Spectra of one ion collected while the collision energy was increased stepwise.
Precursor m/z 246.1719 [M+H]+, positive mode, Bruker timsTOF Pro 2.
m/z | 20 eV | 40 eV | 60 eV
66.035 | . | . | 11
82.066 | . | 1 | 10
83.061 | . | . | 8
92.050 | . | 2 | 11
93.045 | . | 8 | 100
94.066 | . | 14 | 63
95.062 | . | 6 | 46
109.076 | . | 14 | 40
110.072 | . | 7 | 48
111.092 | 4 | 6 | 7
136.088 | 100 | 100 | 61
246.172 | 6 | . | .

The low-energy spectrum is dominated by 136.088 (C7H10N3+), the high-energy spectrum by 93.045 (C5H5N2+).
{"fragments": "136.088 C7H10N3+; 110.072 C5H8N3+; 109.076 C6H9N2+; 95.062 C5H7N2+; 94.066 C6H8N+; 93.045 C5H5N2+; 92.050 C6H6N+; 66.035 C4H4N+", "formula": "C13H19N5", "smiles": "Cc1cnc(NCCn2ccnc2C(C)C)nc1", "name": "5-methyl-N-{2-[2-(propan-2-yl)-1H-imidazol-1-yl]ethyl}pyrimidin-2-amine"}
